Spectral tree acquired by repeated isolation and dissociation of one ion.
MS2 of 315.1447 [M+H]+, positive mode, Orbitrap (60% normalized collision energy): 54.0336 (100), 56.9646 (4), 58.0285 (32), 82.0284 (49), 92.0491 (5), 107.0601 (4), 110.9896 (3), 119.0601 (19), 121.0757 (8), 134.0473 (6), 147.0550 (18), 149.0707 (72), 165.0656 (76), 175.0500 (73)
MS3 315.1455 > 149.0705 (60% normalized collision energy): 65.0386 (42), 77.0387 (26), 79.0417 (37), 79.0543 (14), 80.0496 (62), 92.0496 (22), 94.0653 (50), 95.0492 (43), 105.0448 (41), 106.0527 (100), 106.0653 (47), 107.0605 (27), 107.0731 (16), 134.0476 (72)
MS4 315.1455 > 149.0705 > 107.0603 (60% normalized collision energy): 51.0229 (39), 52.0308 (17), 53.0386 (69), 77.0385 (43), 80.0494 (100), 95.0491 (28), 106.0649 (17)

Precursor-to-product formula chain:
C16H19N4O3+ -(C8H10N2O2)-> C8H9N2O+ -(C2H2O)-> C6H7N2+
Q: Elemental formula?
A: C16H18N4O3
Q: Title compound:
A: N-[(3-ethyl-1,2-oxazol-4-yl)methyl]-N,3-dimethyl-2-oxo-2,3-dihydro-1H-1,3-benzodiazole-5-carboxamide
Q: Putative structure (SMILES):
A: c1cc2[nH]c(=O)n(C)c2cc1C(=O)N(C)Cc1conc1CC
